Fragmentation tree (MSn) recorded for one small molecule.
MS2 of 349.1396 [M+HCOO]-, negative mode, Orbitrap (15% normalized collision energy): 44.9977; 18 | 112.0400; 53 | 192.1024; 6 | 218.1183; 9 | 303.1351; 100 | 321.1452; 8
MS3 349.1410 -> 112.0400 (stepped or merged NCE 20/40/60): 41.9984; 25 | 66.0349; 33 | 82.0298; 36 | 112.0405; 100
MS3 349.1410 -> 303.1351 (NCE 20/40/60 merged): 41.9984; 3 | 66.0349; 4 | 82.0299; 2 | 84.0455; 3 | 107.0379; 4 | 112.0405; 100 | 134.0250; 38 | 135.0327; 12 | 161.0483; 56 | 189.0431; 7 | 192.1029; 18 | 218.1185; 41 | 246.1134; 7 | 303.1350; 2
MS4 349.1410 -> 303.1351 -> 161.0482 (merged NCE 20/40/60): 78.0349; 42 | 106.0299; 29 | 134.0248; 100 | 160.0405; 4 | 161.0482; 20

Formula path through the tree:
C17H21N2O6- -(C12H15NO4)-> C5H6NO2-
C17H21N2O6- -(CH2O2)-> C16H19N2O4- -(C7H12NO2)-> C9H7NO2-
1. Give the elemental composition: C16H20N2O4
2. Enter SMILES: CCCCOc1ccc(NC(=O)N2CC3CC2C(=O)O3)cc1
